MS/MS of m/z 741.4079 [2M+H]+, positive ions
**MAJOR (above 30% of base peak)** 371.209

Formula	C20H26N4O3
Precursor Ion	C40H53N8O6+
Fragments	371.209 C20H27N4O3+
Instrument	Bruker timsTOF Pro 2
Collision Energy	20 eV
Ccs	271.3
